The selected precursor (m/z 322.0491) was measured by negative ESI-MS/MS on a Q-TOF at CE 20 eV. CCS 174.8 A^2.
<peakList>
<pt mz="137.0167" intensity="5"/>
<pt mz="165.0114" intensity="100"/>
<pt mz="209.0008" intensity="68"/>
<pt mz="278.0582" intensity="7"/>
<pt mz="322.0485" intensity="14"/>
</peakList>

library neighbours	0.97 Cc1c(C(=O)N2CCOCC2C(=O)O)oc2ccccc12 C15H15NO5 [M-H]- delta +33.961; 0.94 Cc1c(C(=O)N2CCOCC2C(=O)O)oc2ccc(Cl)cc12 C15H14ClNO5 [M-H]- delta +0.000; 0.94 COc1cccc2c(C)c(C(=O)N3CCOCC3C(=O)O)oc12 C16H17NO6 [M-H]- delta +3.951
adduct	[M-H]-
formula	C15H14ClNO5
precursor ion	C15H13ClNO5-
neutral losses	CO2 (carbon dioxide) to 278.0582
smiles	c1(C)c(C(=O)N2CCOCC2C(=O)O)oc2c(Cl)cccc12
